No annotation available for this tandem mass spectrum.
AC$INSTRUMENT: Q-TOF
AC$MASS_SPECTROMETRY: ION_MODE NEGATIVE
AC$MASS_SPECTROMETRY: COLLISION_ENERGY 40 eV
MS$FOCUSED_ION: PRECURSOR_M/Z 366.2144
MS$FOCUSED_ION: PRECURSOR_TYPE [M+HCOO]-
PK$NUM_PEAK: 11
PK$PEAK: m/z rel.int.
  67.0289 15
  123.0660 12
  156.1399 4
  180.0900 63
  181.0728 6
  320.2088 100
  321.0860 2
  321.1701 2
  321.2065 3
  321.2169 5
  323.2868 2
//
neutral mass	321.2165
precursor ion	C17H28N5O4-
fragments	320.2088 C16H26N5O2-, 181.0728 C7H9N4O2-, 180.0900 C7H10N5O-
neutral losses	CH2O2 (formic acid from the adduct) to 320.2088
formula	C16H27N5O2
rdbe	6
groups	amide, lactam
smiles	CCCCC(CC)CC(=O)NCc1nnc2n1CCN(C)C2=O
